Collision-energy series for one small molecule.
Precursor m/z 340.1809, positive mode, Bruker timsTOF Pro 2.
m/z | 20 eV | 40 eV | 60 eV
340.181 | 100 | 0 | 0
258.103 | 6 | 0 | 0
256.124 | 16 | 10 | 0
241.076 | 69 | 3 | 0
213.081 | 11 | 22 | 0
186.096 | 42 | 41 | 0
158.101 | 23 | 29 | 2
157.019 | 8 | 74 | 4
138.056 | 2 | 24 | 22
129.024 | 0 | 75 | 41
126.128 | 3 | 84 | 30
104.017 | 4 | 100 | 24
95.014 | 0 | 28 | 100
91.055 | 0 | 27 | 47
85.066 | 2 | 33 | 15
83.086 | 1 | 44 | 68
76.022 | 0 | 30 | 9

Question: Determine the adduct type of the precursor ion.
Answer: [M+H]+
Question: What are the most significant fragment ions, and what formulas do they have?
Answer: 256.124 C10H18N5OS+, 241.076 C9H13N4O2S+, 213.081 C8H13N4OS+, 186.096 C9H16NOS+, 158.101 C8H16NS+, 157.019 C4H5N4OS+, 129.024 C3H5N4S+, 126.128 C8H16N+
Question: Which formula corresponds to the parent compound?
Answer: C15H25N5O2S
Question: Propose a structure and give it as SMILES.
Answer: CC(Sc1nnnn1C1CCOCC1)C(=O)NC1CCCCC1
